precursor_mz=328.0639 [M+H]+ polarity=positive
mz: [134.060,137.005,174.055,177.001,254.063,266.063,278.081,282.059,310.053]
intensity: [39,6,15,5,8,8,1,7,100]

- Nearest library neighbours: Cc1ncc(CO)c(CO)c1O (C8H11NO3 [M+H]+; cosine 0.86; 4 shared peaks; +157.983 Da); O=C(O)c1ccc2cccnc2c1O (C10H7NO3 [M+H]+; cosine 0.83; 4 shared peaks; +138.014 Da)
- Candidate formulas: C8H15FN5O4PS (0.0 ppm), C17H13NO4S (+0.3 ppm), C8H13F4NO8 (-3.4 ppm), C18H9N5S (-3.8 ppm); 41 CHNOPSFCl formulas within 5 ppm
- what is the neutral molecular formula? C17H13NO4S
- Which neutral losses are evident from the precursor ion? H2O (water) to 310.053, CH2O2 (formic acid (or H2O + CO)) to 282.059
- SMILES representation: Cn1c(=O)c(Sc2ccccc2C(=O)O)c(O)c2ccccc21
- Instrument: Orbitrap ID-X
- Energy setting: NCE 30%
